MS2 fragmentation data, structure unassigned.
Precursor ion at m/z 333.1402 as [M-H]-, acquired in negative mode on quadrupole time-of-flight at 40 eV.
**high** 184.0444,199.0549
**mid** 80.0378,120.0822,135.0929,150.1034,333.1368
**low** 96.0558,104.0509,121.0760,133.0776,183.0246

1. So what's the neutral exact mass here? 334.1463
2. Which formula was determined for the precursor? C16H21N4O2S-
3. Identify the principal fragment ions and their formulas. 199.0549 C8H11N2O2S-, 184.0444 C8H10NO2S-, 120.0822 C8H10N-
4. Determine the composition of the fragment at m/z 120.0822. C8H10N-
5. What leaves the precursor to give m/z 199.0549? C8H10N2
6. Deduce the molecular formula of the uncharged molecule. C16H22N4O2S
7. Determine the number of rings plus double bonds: 8
8. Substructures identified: aniline nitrogen; sulfonamide; benzene ring; piperidine; imidazole
9. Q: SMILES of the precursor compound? C1C(c2ncc[nH]2)CCCN1S(=O)(=O)c1cccc(N(C)C)c1
